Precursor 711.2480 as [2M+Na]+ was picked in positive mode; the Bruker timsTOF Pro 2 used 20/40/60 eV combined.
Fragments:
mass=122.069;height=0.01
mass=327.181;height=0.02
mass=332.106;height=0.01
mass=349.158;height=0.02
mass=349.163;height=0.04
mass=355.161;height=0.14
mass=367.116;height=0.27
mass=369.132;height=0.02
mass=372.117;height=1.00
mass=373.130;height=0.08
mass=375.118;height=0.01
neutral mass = 344.1285
formula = C17H17FN4O3
groups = amide; benzene ring; indole; morpholine; aryl fluoride
smiles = Cc1nnc(C2CN(C(=O)c3cc4c(C)cc(F)cc4[nH]3)CCO2)o1
